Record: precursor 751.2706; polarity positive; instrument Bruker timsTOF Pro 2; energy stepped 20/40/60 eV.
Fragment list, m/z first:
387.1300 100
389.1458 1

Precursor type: [2M+Na]+
Calc. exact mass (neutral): 364.1399
Determine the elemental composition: C19H19F3N2O2
